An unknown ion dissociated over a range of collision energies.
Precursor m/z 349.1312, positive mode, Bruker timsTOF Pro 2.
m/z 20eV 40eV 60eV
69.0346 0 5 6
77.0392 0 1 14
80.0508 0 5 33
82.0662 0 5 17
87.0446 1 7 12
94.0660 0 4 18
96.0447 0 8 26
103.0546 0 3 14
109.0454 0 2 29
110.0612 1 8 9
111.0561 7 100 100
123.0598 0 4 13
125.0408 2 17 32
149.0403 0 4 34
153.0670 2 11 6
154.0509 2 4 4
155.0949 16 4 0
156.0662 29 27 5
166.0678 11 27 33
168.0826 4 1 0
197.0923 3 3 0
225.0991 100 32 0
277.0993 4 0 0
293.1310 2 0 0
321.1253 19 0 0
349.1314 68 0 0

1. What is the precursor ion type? [M+H]+
2. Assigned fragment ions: 166.0678 C9H9FNO+, 149.0403 C9H6FO+, 125.0408 C7H6FO+, 123.0598 C8H8F+, 109.0454 C7H6F+, 103.0546 C8H7+, 87.0446 C4H7O2+
3. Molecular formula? C16H17FN4O4
4. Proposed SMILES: O=C(c1cn(C2COCC2O)nn1)N1CCOc2c(F)cccc2C1
